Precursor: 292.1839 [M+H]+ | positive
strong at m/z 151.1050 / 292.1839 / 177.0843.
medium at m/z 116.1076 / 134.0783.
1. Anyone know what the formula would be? C13H23F2N3O2
2. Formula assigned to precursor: C13H24F2N3O2+
3. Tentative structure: FC(F)CN1CCC(NC(=O)NCC2CCCOC2)C1
4. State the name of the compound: 3-[1-(2,2-difluoroethyl)pyrrolidin-3-yl]-1-[(oxan-3-yl)methyl]urea
5. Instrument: Bruker timsTOF Pro 2
6. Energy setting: 20 eV
7. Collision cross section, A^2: 165.9
